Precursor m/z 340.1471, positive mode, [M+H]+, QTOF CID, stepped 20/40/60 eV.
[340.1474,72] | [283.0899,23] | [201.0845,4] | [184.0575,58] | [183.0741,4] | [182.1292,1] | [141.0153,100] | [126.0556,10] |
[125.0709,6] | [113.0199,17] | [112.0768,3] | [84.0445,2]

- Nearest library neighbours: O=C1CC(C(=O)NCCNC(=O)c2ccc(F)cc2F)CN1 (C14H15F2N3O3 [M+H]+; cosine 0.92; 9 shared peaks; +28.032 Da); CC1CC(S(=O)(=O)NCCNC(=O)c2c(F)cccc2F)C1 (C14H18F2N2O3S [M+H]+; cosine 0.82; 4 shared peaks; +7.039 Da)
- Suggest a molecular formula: C16H19F2N3O3
- The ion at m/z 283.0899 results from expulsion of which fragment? C3H7N
- Enter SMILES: CCN1CC(C(=O)NCCNC(=O)c2ccc(F)cc2F)CC1=O
